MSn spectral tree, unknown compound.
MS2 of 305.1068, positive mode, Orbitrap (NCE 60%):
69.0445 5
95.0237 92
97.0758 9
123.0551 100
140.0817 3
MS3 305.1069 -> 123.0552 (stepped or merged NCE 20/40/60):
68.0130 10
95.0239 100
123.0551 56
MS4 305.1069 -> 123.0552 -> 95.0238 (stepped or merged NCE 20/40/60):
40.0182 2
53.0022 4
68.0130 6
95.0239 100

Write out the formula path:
C14H17N4O2S+ -(C8H10N2OS)-> C6H7N2O+ -(C2H4)-> C4H3N2O+
1. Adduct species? [M+H]+
2. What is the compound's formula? C14H16N4O2S
3. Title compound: 1-ethyl-N-[(3-methoxyphenyl)carbamothioyl]-1H-pyrazole-4-carboxamide
4. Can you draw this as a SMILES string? CCn1cc(C(=O)NC(=S)Nc2cccc(OC)c2)cn1
